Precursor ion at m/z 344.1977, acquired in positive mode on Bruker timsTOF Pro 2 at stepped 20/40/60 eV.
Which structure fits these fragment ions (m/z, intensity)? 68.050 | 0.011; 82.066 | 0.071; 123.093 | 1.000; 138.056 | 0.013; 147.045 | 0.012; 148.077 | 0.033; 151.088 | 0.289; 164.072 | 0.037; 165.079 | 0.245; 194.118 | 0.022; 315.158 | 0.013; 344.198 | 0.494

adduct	[M+H]+
formula	C19H25N3O3
smiles	CCOc1cc2c(cc1NC(=O)Cc1c(C)nn(C)c1C)OC(C)C2
